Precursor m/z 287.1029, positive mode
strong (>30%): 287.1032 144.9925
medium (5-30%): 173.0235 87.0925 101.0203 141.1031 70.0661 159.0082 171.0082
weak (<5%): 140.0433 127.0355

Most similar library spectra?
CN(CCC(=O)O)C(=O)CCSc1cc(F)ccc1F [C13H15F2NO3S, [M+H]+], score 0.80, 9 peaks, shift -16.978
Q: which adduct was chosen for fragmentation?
[M+H]+
What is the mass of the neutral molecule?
286.0951
What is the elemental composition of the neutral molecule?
C13H16F2N2OS
Structure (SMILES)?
NC1CCN(C(=O)CCSc2cc(F)ccc2F)C1
Name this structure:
1-[(3S)-3-aminopyrrolidin-1-yl]-3-[(2,5-difluorophenyl)sulfanyl]propan-1-one
Which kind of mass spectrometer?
Bruker timsTOF Pro 2
CE:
20/40/60 eV combined
Collision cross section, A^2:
161.7
